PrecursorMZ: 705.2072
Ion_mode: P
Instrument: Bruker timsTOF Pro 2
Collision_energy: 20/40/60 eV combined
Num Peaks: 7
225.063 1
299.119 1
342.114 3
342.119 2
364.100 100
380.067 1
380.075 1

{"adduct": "[2M+Na]+", "formula": "C14H14F3N5O2"}
